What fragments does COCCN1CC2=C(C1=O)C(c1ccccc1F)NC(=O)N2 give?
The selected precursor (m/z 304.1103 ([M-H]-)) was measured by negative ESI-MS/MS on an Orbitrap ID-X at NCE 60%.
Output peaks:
strong (>30%): 41.9980 176.0458 208.0718
medium (5-30%): 148.0146 148.0509 162.0302 163.0380 180.0771
weak (<5%): 95.0296 149.0225 149.0351 150.0300
